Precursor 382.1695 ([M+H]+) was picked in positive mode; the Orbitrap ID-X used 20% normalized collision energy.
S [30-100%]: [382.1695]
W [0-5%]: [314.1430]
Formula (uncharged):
C20H23N5OS
Precursor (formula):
C20H24N5OS+
Q: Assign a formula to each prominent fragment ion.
314.1430 C16H20N5S+
Give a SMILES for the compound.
c1(N2CCCCC2)nn2c(NC(=O)C3CC3)c(-c3ccc(C)cc3)nc2s1
Name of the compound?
N-[6-(4-METHYLPHENYL)-2-(PIPERIDIN-1-YL)IMIDAZO[2,1-B][1,3,4]THIADIAZOL-5-YL]CYCLOPROPANECARBOXAMIDE
